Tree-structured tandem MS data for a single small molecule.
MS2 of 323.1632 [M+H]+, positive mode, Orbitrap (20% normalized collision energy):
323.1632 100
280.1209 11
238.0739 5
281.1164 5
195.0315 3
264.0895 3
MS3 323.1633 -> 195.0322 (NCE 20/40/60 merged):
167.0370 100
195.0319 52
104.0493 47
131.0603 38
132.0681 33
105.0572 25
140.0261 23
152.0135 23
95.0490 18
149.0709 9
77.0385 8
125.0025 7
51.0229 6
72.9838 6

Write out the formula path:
C16H24ClN4O+ -(C7H16N2)-> C9H8ClN2O+
formula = C16H23ClN4O
smiles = C1CC1Nc1cc(C(=O)N2CCN(C(C)C)CC2)c(Cl)cn1
